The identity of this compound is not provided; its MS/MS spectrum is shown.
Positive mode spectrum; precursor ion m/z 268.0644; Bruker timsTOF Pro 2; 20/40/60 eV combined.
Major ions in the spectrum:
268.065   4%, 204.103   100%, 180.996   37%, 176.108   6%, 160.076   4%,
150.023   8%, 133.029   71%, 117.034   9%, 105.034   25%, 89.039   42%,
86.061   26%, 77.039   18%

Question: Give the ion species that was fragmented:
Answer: [M+H]+
Question: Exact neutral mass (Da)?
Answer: 267.0565
Question: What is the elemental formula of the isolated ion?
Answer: C12H14NO4S+
Question: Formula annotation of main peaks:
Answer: 180.996 C8H5O3S+, 117.034 C8H5O+, 89.039 C7H5+, 86.061 C4H8NO+, 77.039 C6H5+
Question: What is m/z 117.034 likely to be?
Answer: C8H5O+
Question: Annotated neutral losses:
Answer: C4H9NO (morpholine) to 180.996
Question: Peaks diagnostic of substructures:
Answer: 77.039 = phenyl
Question: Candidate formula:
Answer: C12H13NO4S
Question: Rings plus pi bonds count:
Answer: 7
Question: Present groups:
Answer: sulfonamide, benzene ring, morpholine, furan
Question: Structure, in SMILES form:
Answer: O=S(=O)(c1cc2ccccc2o1)N1CCOCC1
Question: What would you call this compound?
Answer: 4-(1-benzofuran-2-sulfonyl)morpholine
